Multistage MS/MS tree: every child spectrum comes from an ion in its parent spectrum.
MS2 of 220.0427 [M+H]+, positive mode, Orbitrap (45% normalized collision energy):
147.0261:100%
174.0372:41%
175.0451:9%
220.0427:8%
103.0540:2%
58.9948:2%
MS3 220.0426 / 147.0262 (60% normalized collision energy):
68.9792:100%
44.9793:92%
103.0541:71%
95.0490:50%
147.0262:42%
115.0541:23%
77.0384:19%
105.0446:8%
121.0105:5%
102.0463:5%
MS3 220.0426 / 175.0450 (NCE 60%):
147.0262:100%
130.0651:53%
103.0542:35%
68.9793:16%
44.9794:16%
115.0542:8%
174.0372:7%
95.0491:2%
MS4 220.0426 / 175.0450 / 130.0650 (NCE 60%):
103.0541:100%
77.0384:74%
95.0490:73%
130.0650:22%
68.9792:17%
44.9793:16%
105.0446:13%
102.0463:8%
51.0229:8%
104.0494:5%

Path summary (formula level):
C11H10NO2S+, minus CHO2 gives C10H9NS+, minus CHS gives C9H8N+
FORMULA	C11H9NO2S
SMILES	C(C(=O)O)c1scnc1-c1ccccc1
